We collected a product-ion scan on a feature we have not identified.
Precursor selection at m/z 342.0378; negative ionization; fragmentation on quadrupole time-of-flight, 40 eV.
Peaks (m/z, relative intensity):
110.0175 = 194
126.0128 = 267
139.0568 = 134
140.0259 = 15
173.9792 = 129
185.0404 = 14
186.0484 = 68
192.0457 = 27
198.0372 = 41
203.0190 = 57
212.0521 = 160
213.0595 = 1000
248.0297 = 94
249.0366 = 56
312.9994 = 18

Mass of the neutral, [M-H]- basis: 342.0378 + 1.0073 = 343.0451 Da
Taking C15H15ClFNO3S from the 110 candidates at 10 ppm (+1.6 ppm error, RDBE 8).
Fragment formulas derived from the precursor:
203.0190 C8H8FO3S-, loss of C7H6ClN
139.0568 C8H8FO-, loss of C7H6ClNO2S
Suggested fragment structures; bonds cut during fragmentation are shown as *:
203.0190 *S(=O)(=O)c1ccc(F)c(OCC)c1
139.0568 *c1ccc(F)c(OCC)c1
So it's CCOc1cc(S(=O)(=O)Nc2cccc(Cl)c2C)ccc1F, which fits C15H15ClFNO3S.
